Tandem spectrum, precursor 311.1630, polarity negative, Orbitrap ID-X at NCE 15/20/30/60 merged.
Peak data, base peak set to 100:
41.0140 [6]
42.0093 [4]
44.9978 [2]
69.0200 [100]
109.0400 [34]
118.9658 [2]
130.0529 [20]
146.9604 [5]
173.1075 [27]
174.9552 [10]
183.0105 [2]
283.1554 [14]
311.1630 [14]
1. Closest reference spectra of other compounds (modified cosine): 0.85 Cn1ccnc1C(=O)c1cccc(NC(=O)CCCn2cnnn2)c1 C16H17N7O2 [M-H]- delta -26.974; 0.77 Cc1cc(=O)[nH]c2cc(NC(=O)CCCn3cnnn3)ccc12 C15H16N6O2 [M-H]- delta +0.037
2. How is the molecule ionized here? [M-H]-
3. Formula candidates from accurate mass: C13H29FN2OS2 (-0.8 ppm), C16H20N6O (+1.3 ppm), C13H21FN6O2 (-2.3 ppm), C15H30ClFOS (+4.1 ppm); 15 CHNOPSFCl formulas within 5 ppm
4. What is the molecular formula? C16H20N6O
5. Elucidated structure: c1cc2c(NC(=O)CCCn3cnnn3)cccc2n1C(C)C
